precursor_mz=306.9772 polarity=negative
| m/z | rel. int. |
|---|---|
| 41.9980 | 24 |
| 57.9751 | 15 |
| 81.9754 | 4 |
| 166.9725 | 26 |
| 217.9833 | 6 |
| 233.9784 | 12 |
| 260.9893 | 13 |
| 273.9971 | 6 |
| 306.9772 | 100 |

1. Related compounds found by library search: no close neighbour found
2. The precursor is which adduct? [M-H]-
3. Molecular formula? C13H9ClN2OS2
4. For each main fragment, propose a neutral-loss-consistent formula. 260.9893 C12H6ClN2OS-; 41.9980 CNO-
5. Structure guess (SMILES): CSc1nc2scc(-c3ccc(Cl)cc3)c2c(=O)[nH]1
6. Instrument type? Orbitrap ID-X, MSn scans merged into one pseudo-MS2
7. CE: NCE 20/40/45/60 merged
